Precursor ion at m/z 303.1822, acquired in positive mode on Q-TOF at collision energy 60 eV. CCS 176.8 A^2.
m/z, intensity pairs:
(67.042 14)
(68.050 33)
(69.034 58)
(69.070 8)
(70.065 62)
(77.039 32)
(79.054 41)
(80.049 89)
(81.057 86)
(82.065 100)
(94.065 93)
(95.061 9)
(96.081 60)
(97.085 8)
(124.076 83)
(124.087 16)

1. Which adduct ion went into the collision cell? [M+H]+
2. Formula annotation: C16H22N4O2
3. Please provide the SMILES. CC(C)c1cnc(CN2CCCC2c2noc(C3CC3)n2)o1
